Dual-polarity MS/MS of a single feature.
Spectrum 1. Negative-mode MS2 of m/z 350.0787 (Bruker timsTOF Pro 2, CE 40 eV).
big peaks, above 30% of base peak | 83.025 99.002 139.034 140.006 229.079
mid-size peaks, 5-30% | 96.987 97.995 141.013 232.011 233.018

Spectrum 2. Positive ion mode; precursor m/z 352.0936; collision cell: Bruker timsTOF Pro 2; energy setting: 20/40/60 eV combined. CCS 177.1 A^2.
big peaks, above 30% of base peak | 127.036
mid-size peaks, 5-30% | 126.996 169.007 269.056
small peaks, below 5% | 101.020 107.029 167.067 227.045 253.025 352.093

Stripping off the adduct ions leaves 351.0860 from 350.0787 as [M-H]-; 351.0863 from 352.0936 as [M+H]+.
- Provide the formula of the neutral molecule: C16H15F2N3O2S
- Note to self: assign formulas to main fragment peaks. from the [M+H]+ precursor, 227.045 C10H9F2N2S+; 169.007 C6H5N2O2S+; 167.067 C10H9F2+; 127.036 C7H5F2+; 126.996 C4H3N2OS+
- Which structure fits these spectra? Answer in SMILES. CC(=O)Nc1nc(C(=O)N(Cc2ccc(F)cc2F)C2CC2)cs1
